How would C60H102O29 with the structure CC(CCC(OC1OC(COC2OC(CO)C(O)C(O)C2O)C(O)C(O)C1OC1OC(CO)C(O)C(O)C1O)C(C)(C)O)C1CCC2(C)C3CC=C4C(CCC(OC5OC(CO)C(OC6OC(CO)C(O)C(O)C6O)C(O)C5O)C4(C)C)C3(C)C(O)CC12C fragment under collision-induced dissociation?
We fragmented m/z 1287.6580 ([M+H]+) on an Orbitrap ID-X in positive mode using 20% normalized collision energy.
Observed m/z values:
abundant, >30% at m/z 145.0493 325.1129 423.3617 441.3725.
less abundant, 5-30% at m/z 85.0282 127.0385 163.0599 289.0917 405.3518 459.3812.
low abundance, <5% at m/z 271.0812 603.4198.
